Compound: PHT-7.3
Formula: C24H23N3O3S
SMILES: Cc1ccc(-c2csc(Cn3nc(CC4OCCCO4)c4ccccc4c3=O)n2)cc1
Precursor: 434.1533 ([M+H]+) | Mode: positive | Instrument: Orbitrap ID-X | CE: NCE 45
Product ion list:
- HIGH, 30-100%: 87.0439 188.0530
- MID, 5-30%: 148.0342
- LOW, 0-5%: 59.0491 146.0601 201.0658 376.1117
